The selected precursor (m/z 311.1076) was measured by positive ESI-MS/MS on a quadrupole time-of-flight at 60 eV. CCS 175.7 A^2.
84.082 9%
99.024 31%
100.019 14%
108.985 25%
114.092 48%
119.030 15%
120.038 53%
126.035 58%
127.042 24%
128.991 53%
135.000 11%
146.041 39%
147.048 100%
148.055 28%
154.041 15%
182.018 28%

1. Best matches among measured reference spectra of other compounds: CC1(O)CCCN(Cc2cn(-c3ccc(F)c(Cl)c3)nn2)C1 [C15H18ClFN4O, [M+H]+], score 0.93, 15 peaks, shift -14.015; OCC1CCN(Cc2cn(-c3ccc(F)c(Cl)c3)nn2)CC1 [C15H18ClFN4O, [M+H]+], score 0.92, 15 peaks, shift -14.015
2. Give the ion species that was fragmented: [M+H]+
3. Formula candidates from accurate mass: C15H14N6S (+0.8 ppm), C14H16ClFN4O (+2.1 ppm), C14H18F4OS (-3.6 ppm), C11H19F5O2S (-7.3 ppm); 53 CHNOPSFCl formulas within 10 ppm
4. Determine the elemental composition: C14H16ClFN4O
5. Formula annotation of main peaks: 128.991 C6H3ClF+, 114.092 C6H12NO+, 84.082 C5H10N+
6. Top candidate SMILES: OCC1CCCN1Cc1cn(-c2cc(F)cc(Cl)c2)nn1
